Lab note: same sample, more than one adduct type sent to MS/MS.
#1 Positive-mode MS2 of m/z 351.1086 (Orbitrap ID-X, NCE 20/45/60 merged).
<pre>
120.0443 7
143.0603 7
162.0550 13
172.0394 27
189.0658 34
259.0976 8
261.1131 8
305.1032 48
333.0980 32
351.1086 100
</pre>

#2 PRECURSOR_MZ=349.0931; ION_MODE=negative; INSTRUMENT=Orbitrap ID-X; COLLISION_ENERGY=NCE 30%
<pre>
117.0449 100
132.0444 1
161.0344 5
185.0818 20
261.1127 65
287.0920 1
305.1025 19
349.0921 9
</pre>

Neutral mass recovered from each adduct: 350.1013 from 351.1086 as [M+H]+, 350.1004 from 349.0931 as [M-H]-.
1. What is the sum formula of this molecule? C18H14N4O4
2. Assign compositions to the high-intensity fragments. from the [M-H]- precursor, 305.1025 C17H13N4O2-, 261.1127 C16H13N4-
3. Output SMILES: O=C(O)c1ccc(Nc2ccnc(Nc3cccc(C(=O)O)c3)n2)cc1
